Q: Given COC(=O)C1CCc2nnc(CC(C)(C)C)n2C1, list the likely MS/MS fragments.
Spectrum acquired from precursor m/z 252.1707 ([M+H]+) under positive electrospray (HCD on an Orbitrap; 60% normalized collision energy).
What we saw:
**over 30%** 136.0865 [C7H10N3+]
**5 to 30%** 55.0539 [C4H7+] 68.0491 95.0600 96.0440 137.0944 [C7H11N3+] 164.0815 [C8H10N3O+] 196.1076 [C9H14N3O2+]
